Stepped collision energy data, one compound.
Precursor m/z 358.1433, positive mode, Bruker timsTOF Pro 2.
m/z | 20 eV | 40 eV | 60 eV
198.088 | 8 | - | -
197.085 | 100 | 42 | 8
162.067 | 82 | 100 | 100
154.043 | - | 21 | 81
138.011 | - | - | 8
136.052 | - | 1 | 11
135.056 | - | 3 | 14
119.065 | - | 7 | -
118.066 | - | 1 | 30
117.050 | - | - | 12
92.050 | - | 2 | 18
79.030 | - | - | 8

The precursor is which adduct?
[M+H]+
Which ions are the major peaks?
197.085 C10H14ClN2+; 154.043 C8H9ClN+; 118.066 C8H8N+; 92.050 C6H6N+
Give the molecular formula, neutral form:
C18H20ClN5O
Assigned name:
4-(2-chlorophenyl)-N-(6-cyclopropylpyridazin-3-yl)piperazine-1-carboxamide
Which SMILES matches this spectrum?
Clc1ccccc1N1CCN(C(=O)Nc2ccc(C3CC3)nn2)CC1
